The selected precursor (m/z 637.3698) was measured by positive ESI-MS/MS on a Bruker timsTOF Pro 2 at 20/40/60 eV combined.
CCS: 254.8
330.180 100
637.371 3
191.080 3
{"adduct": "[2M+Na]+", "neutral_mass": "307.1896", "formula": "C16H25N3O3", "groups": "carboxylic acid, amide, piperidine, pyrazole", "smiles": "CC(C)c1cc(C(=O)N2CCCCC2CCC(=O)O)nn1C", "name": "3-{1-[1-methyl-5-(propan-2-yl)-1H-pyrazole-3-carbonyl]piperidin-2-yl}propanoic acid"}
